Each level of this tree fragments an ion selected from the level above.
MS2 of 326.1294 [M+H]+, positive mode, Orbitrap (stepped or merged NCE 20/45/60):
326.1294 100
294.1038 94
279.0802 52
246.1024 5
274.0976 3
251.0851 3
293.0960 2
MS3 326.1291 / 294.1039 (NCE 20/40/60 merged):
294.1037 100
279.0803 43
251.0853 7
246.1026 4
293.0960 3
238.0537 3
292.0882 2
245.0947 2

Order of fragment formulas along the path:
C18H17FN3O2+, minus CH4O gives C17H13FN3O+
formula: C18H16FN3O2
smiles: COC(=O)c1cnc2nc(C)ccc2c1Nc1cc(F)ccc1C
